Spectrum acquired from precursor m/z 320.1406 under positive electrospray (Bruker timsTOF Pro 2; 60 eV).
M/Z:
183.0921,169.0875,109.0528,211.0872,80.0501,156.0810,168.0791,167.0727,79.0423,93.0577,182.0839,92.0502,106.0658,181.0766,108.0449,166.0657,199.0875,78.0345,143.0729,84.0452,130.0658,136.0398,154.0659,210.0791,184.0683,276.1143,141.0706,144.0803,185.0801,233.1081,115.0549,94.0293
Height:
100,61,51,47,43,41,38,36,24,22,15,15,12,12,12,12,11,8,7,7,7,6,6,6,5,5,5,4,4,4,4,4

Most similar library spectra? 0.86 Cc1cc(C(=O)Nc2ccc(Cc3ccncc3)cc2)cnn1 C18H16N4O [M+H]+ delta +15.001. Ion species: [M+H]+. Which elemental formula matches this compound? C19H17N3O2. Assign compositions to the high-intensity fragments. 211.0872 C13H11N2O+, 183.0921 C12H11N2+, 169.0875 C12H11N+, 167.0727 C12H9N+, 109.0528 C6H7NO+, 93.0577 C6H7N+, 80.0501 C5H6N+, 79.0423 C5H5N+. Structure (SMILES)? Cn1ccc(C(=O)Nc2ccc(Cc3ccncc3)cc2)cc1=O. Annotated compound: 1-methyl-2-oxo-N-{4-[(pyridin-4-yl)methyl]phenyl}-1,2-dihydropyridine-4-carboxamide.
